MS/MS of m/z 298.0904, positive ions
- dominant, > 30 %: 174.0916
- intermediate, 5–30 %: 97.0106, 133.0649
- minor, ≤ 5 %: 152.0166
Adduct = [M+H-H2O]+
Neutral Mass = 315.0929
Formula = C17H17NO3S
Smiles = CC(O)(CNC(=O)Cc1ccsc1)c1cc2ccccc2o1
Instrument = Orbitrap ID-X
Collision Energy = NCE 30%
